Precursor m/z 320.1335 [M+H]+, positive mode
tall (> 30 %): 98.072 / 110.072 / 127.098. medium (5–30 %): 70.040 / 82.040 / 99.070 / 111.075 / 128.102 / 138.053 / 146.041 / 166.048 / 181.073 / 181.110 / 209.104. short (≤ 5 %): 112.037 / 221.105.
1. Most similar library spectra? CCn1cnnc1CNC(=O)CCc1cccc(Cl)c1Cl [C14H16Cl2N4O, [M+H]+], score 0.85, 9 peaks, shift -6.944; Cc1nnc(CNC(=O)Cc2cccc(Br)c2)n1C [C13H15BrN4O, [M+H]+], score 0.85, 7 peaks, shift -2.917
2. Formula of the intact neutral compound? C12H16F3N5O2
3. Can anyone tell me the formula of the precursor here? C12H17F3N5O2+
4. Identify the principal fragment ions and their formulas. 127.098 C5H11N4+, 110.072 C5H8N3+, 98.072 C4H8N3+
5. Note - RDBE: 6
6. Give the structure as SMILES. CCn1cnnc1CNC(=O)C1CC(=O)N(CC(F)(F)F)C1
7. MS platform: Bruker timsTOF Pro 2
8. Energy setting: 40 eV
9. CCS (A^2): 162.8
